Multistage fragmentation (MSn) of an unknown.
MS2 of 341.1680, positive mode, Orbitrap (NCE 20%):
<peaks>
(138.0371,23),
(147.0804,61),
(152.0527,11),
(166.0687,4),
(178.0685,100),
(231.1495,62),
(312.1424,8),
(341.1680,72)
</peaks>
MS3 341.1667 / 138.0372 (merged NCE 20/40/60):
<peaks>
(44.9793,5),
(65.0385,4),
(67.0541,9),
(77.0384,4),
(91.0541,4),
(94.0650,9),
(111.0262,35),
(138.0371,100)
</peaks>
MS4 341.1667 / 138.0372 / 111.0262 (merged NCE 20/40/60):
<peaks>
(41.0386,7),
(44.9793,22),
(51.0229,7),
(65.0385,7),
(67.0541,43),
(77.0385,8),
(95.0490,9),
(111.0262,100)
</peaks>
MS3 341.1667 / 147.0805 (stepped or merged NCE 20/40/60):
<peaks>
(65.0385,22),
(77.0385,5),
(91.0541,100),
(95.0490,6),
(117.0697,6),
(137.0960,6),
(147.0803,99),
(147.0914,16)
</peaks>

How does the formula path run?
C20H25N2OS+, minus C13H17NO gives C7H8NS+, minus CHN gives C6H7S+
C20H25N2OS+, minus C10H14N2S gives C10H11O+
What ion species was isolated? [M+H]+. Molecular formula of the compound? C20H24N2OS. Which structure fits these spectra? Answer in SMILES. CCCc1ccc(C(=O)N2CC(N3CCc4sccc4C3)C2)cc1.
